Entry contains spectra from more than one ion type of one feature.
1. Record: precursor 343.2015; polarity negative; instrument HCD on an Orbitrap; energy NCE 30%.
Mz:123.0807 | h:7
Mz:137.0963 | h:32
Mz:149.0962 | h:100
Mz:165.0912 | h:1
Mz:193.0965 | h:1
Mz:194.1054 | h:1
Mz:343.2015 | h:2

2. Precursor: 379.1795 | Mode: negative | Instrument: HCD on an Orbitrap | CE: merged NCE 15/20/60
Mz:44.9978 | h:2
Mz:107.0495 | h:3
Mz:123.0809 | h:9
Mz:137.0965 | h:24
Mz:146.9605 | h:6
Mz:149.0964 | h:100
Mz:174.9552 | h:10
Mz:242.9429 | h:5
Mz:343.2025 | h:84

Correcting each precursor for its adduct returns 344.2088 from 343.2015 as [M-H]-; 344.2101 from 379.1795 as [M+Cl]-.
{"formula": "C20H28N2O3", "fragments": "from the [M-H]- precursor, 149.0962 C10H13O-; 137.0963 C9H13O-; 123.0807 C8H11O-", "smiles": "Cc1ccc(C(C)C)c(OCC(=O)NN=C2CC(=O)CC(C)(C)C2)c1"}
